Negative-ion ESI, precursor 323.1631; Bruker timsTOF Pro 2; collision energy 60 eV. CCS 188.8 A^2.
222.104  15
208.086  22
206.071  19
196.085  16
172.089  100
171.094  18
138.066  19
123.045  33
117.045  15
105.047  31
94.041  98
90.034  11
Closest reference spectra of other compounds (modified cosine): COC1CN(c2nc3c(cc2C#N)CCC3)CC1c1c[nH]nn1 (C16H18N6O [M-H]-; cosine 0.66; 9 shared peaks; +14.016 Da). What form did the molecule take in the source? [M-H]-. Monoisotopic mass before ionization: 324.1699. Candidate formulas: C14H29FN2OS2 (-0.5 ppm), C17H20N6O (+1.6 ppm), C12H20F4N6 (+5.6 ppm), C11H25ClN6O3 (+8.4 ppm); 35 CHNOPSFCl formulas within 10 ppm. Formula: C17H20N6O. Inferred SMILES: COC1CN(c2nc3c(cc2C#N)CCCC3)CC1c1c[nH]nn1.
